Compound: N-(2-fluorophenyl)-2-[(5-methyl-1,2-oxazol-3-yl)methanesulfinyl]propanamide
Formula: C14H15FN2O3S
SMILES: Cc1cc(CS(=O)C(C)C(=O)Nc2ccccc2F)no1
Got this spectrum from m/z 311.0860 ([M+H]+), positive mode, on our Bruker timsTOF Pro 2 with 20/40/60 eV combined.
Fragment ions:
| m/z | rel. int. | ion |
|---|---|---|
| 97.0531 | 37 | C5H7NO+ |
| 109.0461 | 39 | C7H6F+ |
| 111.0490 | 28 |  |
| 112.0567 | 56 | C6H7FN+ |
| 128.0172 | 68 |  |
| 144.0122 | 38 |  |
| 146.0285 | 41 |  |
| 148.0765 | 45 |  |
| 166.0671 | 88 | C9H9FNO+ |
| 167.0746 | 100 |  |
| 182.0278 | 31 |  |
| 200.0384 | 42 | C8H10NO3S+ |
CCS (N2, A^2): 164.5
